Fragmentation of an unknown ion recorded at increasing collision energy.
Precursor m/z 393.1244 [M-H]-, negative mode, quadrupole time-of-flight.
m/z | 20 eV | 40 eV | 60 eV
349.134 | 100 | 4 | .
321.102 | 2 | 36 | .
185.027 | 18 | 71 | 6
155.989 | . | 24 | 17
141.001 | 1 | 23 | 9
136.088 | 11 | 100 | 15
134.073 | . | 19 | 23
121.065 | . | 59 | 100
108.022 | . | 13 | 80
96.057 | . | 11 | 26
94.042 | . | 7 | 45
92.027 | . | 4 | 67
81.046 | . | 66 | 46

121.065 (C8H9O-) becomes the base peak at high energy, while 349.134 (C16H21N4O3S-) holds that role at low energy.
Q: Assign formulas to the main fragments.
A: 349.134 C16H21N4O3S-, 321.102 C14H17N4O3S-, 185.027 C8H9O3S-, 141.001 C6H5O2S-, 136.088 C7H10N3-, 134.073 C7H8N3-, 121.065 C8H9O-, 96.057 C4H6N3-
Q: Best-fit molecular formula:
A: C17H22N4O5S
Q: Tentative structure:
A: CCOc1ccc(S(=O)(=O)N2CCCC(c3nncn3C)C2)cc1C(=O)O
